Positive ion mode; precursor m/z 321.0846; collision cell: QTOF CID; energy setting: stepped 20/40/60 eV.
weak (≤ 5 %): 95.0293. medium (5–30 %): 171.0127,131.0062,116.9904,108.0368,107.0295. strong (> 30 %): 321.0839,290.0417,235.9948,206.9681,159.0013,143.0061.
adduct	[M+H]+
candidate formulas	C14H16N4OS2 (+2.4 ppm), C13H18ClFN2O2S (+3.7 ppm), C12H18FN2O3PS (+4.2 ppm), C10H14ClFN6O3 (-8.3 ppm); 82 CHNOPSFCl formulas within 10 ppm
formula	C13H18ClFN2O2S
fragments	290.0417 C12H14ClFNO2S+, 235.9948 C8H8ClFNO2S+, 206.9681 C7H5ClFO2S+, 143.0061 C7H5ClF+, 107.0295 C7H4F+
smiles	CNC1CCN(S(=O)(=O)c2cc(C)c(F)cc2Cl)CC1
